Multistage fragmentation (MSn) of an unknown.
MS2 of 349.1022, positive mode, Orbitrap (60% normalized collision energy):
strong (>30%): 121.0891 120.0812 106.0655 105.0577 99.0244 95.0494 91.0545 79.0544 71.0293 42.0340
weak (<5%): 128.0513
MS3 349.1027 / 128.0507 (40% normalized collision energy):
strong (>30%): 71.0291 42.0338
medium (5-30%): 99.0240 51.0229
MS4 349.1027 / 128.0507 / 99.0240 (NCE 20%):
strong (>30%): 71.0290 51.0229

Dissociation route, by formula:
C14H19F2N2O4S+, minus C8H12FNO3S gives C6H7FNO+, minus CH3N gives C5H4FO+
Question: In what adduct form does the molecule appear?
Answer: [M+H]+
Question: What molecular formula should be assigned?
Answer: C14H18F2N2O4S
Question: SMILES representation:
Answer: CN(C)c1cccc(S(=O)(=O)N2CCC(F)(F)C(C(=O)O)C2)c1
